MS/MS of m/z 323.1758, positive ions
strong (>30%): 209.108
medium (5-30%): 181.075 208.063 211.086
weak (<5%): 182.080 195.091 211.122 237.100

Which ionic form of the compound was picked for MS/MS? [M+H-H2O]+. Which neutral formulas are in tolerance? C20H24N2O3 (+1.2 ppm), C10H22F6N6 (-5.7 ppm), C14H29ClN2O5 (+7.6 ppm); 42 CHNOPSFCl formulas within 10 ppm. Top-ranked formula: C20H24N2O3. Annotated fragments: 209.108 C14H13N2+; 208.063 C13H8N2O+; 181.075 C12H9N2+. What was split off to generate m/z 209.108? C6H10O2. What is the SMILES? OC(C)(CC)C(O)C(=O)Nc1ccc2c(c1)c1ccccc1n2CC. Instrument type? Bruker timsTOF Pro 2. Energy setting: 40 eV. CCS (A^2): 183.9.
